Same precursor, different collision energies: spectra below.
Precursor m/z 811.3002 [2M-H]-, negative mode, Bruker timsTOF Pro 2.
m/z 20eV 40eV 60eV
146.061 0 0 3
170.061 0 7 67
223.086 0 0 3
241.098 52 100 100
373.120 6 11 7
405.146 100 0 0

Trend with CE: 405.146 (C23H21N2O5-) dominant early, 241.098 (C14H13N2O2-) dominant late.
- Assign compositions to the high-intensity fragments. 405.146 C23H21N2O5-; 373.120 C22H17N2O4-; 241.098 C14H13N2O2-; 170.061 C11H8NO-
- Which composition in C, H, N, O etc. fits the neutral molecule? C23H22N2O5
- Chemical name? methyl 2-(4-hydroxyphenyl)-2-{3-[(naphthalen-2-yl)formamido]propanamido}acetate
- In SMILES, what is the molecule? COC(=O)C(NC(=O)CCNC(=O)c1ccc2ccccc2c1)c1ccc(O)cc1
